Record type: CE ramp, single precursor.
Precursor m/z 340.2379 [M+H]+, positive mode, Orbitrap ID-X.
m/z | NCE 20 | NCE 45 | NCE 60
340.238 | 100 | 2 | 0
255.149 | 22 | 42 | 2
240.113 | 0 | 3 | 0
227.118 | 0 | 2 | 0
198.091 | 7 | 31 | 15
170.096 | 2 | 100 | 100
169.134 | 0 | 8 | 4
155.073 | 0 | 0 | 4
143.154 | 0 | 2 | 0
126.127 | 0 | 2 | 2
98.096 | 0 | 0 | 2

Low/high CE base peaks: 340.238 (C21H30N3O+) / 170.096 (C12H12N+).
fragments: 255.149 C16H19N2O+; 198.091 C13H12NO+; 170.096 C12H12N+
formula: C21H29N3O
smiles: Cc1ccc(-n2cccc2CC(=O)NCCCN2CCCCC2)cc1
name: 2-[1-(4-METHYLPHENYL)-1H-PYRROL-2-YL]-N-[3-(PIPERIDIN-1-YL)PROPYL]ACETAMIDE
